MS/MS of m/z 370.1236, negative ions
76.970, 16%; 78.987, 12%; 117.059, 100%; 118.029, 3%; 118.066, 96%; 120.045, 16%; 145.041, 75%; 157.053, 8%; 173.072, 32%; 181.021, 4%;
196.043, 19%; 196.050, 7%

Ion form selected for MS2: [M-H]-. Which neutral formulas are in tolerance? C12H27ClN5O2PS (-0.8 ppm), C19H21N3O3S (+1.4 ppm), C11H22F5N3O3S (+1.8 ppm); 94 CHNOPSFCl formulas within 10 ppm. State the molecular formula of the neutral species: C19H21N3O3S. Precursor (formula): C19H20N3O3S-. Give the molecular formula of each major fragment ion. 196.043 C9H10NO2S-; 173.072 C10H9N2O-; 145.041 C8H5N2O-; 118.066 C8H8N-; 117.059 C8H7N-. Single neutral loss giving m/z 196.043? C10H10N2O. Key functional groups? aniline nitrogen; sulfonamide; benzene ring. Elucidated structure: c1c(NC(C)c2ccc(NS(C)(=O)=O)cc2)ccc2oc(C3CC3)nc12. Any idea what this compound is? N-(4-{1-[(2-cyclopropyl-1,3-benzoxazol-5-yl)amino]ethyl}phenyl)methanesulfonamide. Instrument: Bruker timsTOF Pro 2. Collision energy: 60 eV. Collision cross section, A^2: 206.5.
